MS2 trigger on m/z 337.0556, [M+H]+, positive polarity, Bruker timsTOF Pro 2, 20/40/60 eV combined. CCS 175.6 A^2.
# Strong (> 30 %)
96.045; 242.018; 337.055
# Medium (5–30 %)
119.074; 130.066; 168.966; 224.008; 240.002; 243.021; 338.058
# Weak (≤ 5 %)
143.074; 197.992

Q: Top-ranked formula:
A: C15H17BrN2O2
Q: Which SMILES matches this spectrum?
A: o1ncc(CN2CCOC(c3cccc(Br)c3)C2)c1C
